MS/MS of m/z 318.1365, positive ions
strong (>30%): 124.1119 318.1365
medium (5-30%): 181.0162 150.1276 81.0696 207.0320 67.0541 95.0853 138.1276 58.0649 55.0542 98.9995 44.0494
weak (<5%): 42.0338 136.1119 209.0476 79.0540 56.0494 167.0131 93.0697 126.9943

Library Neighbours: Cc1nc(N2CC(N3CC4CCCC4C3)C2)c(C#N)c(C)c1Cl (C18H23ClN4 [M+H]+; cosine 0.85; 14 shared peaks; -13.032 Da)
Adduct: [M+H]+
Formula: C17H20ClN3O
Smiles: C1CC2CN(C3CN(c4nc5cc(Cl)ccc5o4)C3)CC2C1
Instrument: Orbitrap ID-X, MSn scans merged into one pseudo-MS2
Collision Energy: stepped or merged NCE 20/30/40/60
